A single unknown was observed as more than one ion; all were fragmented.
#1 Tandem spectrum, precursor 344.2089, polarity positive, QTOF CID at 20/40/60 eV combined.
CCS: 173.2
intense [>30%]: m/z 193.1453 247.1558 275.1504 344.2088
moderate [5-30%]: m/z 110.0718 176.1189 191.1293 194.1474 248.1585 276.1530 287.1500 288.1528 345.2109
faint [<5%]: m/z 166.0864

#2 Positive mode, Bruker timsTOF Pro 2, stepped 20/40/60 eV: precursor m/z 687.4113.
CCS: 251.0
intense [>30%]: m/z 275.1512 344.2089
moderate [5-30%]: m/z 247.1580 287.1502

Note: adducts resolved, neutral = 343.2016 from 344.2089 as [M+H]+, 343.2020 from 687.4113 as [2M+H]+.
Formula	C18H25N5O2
Fragments	from the [2M+H]+ precursor, 344.2089 C18H26N5O2+; 287.1502 C15H19N4O2+; 275.1512 C14H19N4O2+
Smiles	C1CC(c2nnc3n2CCC3)CCN1C(=O)C1CC(=O)N(C2CC2)C1
Name	1-cyclopropyl-4-(4-{5H,6H,7H-pyrrolo[2,1-c][1,2,4]triazol-3-yl}piperidine-1-carbonyl)pyrrolidin-2-one
